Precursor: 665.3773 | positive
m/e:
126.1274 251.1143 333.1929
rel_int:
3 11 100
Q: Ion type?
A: [2M+H]+
Q: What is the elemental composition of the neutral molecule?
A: C17H24N4O3
Q: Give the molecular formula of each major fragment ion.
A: 333.1929 C17H25N4O3+, 251.1143 C11H15N4O3+
Q: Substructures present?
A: amide, tertiary amine, benzene ring
Q: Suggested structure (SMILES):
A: CN(CC(=O)Nc1cc(C(N)=O)cc(C(N)=O)c1)C1CCCCC1
Q: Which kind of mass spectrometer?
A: Bruker timsTOF Pro 2
Q: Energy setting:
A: 40 eV
Q: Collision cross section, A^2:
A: 250.9
